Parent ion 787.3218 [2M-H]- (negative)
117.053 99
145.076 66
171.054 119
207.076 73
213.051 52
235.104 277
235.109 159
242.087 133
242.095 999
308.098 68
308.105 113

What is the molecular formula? C21H22N4O4
Identify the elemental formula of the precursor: C42H43N8O8-
How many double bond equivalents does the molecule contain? 13
Canonical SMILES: CCN(CC(=O)Nc1ccc2c(c1)OCCO2)C(=O)CNc1ccc(C#N)cc1
Which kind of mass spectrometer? Bruker timsTOF Pro 2
Collision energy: 60 eV
Collision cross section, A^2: 280.6
